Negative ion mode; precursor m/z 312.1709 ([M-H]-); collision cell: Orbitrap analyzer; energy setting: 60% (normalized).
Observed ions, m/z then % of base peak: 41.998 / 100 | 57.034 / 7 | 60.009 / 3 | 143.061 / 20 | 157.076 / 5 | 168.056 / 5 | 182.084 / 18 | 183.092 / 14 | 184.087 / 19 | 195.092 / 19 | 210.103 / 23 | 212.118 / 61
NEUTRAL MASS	313.1790
PRECURSOR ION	C18H22N3O2-
FRAGMENTS	212.118 C13H14N3-; 210.103 C13H12N3-; 195.092 C13H11N2-; 184.087 C11H10N3-; 183.092 C12H11N2-; 182.084 C12H10N2-; 143.061 C9H7N2-; 41.998 CNO-
NEUTRAL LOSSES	C5H8O2 (C5H8O2 (Boc group as isobutene + CO2)) to 212.118
DIAGNOSTIC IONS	41.998 = cyanate
FORMULA	C18H23N3O2
SMILES	CC(C)(C)OC(=O)N1CCCC1c1ncc(-c2ccccc2)[nH]1
